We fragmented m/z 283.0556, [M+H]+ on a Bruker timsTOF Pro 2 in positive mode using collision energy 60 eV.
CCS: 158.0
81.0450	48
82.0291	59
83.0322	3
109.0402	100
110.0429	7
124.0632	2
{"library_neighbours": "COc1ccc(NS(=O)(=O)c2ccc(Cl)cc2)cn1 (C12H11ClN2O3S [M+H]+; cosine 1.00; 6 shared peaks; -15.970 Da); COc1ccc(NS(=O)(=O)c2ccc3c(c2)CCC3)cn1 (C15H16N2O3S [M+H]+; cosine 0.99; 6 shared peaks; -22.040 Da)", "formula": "C12H11FN2O3S", "fragments": "109.0402 C5H5N2O+, 81.0450 C4H5N2+", "groups": "methoxy; sulfonamide; benzene ring; pyridine; aryl fluoride", "smiles": "COc1ccc(NS(=O)(=O)c2ccccc2F)cn1"}
